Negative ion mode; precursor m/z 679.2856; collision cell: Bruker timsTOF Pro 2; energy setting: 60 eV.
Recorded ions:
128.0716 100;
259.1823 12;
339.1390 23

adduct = [2M-H]-
neutral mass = 340.1457
formula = C16H24N2O4S
fragments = 128.0716 C6H10NO2-
smiles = Cc1cccc(C(C)(C)NS(=O)(=O)N2CCC(C(=O)O)CC2)c1
